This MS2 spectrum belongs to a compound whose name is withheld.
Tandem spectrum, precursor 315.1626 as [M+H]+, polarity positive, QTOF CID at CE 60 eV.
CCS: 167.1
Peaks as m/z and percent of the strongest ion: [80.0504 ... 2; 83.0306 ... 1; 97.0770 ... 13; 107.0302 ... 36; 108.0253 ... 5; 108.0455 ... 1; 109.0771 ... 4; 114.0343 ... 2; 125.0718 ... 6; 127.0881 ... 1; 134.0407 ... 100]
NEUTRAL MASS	314.1543
PRECURSOR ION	C17H20FN4O+
FRAGMENTS	134.0407 C8H5FN+, 107.0302 C7H4F+, 97.0770 C5H9N2+
FORMULA	C17H19FN4O
RDBE	10
GROUPS	secondary amine; nitrile; benzene ring; pyrazole; aryl fluoride
NAME	5-({[(2R,3S)-2-(1,3-dimethyl-1H-pyrazol-4-yl)oxolan-3-yl]amino}methyl)-2-fluorobenzonitrile
SMILES	Cc1nn(C)cc1C1OCCC1NCc1ccc(F)c(C#N)c1
